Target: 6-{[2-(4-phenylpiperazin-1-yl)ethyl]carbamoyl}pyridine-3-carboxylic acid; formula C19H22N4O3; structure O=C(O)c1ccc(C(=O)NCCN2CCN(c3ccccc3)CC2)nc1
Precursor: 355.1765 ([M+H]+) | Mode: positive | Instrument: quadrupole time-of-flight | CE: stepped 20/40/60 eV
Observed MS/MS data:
120.0816;2 C8H10N+,
122.0247;30 C6H4NO2+,
140.0351;4,
149.0355;35 C7H5N2O2+,
150.0194;10 C7H4NO3+,
163.1240;4 C10H15N2+,
193.0614;85 C9H9N2O3+,
355.1770;100 C19H23N4O3+
